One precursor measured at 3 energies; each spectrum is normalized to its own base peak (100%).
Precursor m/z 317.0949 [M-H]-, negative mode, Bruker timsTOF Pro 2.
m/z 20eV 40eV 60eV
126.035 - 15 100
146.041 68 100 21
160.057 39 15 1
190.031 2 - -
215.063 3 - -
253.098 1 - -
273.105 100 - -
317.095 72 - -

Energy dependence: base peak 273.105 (C15H14FN2O2-) at low CE -> 126.035 (C9H4N-) at high CE.
Fragments: 273.105 C15H14FN2O2-; 146.041 C9H5FN-; 126.035 C9H4N-
Formula: C16H15FN2O4
Smiles: O=C(O)CC1COCCN1C(=O)c1cc(F)cc2cccnc12
